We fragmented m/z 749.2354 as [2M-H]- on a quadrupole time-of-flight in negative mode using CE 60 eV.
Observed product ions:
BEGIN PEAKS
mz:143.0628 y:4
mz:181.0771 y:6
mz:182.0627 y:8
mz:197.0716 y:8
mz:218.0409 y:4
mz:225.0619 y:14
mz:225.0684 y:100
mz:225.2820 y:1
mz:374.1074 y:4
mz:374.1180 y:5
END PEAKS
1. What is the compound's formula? C21H17N3O4
2. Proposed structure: c1cc(NC(=O)C2CC(=O)N(c3ccc4c(c3)OCO4)C2)c2ccncc2c1
